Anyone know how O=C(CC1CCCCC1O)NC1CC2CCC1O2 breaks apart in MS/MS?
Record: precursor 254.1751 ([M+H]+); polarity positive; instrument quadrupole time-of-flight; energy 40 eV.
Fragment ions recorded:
# dominant [over 30%]
77.039 [C6H5+]	79.054 [C6H7+]
# intermediate [5 to 30%]
81.070 [C6H9+]	95.086 [C7H11+]	96.081 [C6H10N+]	97.065 [C6H9O+]	97.101 [C7H13+]	114.092 [C6H12NO+]	236.165 [C14H22NO2+]
# minor [up to 5%]
105.070 [C8H9+]	123.081 [C8H11O+]	194.155 [C12H20NO+]
CCS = 163.1
